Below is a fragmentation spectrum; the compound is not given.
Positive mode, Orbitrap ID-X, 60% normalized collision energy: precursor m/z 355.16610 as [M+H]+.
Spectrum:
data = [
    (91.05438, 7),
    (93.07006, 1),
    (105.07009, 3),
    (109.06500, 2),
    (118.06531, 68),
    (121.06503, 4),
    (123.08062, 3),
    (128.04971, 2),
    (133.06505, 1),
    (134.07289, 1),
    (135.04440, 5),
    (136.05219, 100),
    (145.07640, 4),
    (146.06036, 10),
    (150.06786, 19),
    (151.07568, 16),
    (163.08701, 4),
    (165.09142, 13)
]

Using [M+H]+, the arithmetic 355.16610 - 1.0073 gives 354.1588 Da for M.
5 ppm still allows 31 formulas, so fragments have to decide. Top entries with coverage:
C13H22N8O2S +0.5 ppm, 100%
C17H23FN2O5 -0.8 ppm, 100%
C20H22N2O4 +2.4 ppm, 100%
Tie-break: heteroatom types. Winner C20H22N2O4 (+2.4 ppm, RDBE 11); runner-up C13H22N8O2S needs more element kinds.
Fragment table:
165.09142 C10H13O2+, loss of C10H10N2O2
151.07568 C9H11O2+, loss of C11H12N2O2
150.06786 C9H10O2+, loss of C11H13N2O2
136.05219 C8H8O2+, loss of C12H15N2O2
118.06531 C8H8N+, loss of C12H15NO4
Rough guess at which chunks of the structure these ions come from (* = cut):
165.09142 *CCc1cccc(OC)c1OC
151.07568 *Cc1cccc(OC)c1OC
150.06786 *Cc1cccc(OC)c1OC
136.05219 *c1cccc(OC)c1OC
These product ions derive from COc1cccc(CCC(=O)NC2Cc3ccccc3NC2=O)c1OC, molecular formula C20H22N2O4.
